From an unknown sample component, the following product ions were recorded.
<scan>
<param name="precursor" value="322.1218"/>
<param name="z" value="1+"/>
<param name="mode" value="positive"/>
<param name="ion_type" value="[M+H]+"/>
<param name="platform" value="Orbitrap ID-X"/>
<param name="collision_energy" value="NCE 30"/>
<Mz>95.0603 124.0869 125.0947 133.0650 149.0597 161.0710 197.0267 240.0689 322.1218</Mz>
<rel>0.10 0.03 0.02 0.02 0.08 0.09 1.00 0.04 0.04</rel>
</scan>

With [M+H]+ as the ion type, we get M = 322.1218 - 1.0073 = 321.1145.
Candidates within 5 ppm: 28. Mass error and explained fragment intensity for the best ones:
C15H19N3O3S -0.6 ppm, 100%
C13H13F2N7O -1.4 ppm, 94%
C9H20N7O2PS +2.6 ppm, 100%
Parsimony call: C15H19N3O3S (-0.6 ppm, RDBE 8) beats C9H20N7O2PS, which covers the fragments equally but needs more heteroatom kinds.
Taking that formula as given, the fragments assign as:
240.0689 C11H14NO3S+, loss of C4H6N2
197.0267 C9H9O3S+, loss of C6H11N3
124.0869 C6H10N3+, loss of C9H10O3S
95.0603 C5H7N2+, loss of C10H13NO3S
All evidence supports C15H19N3O3S with the connectivity CC1Cc2cc(S(=O)(=O)N(C)Cc3cnn(C)c3)ccc2O1.
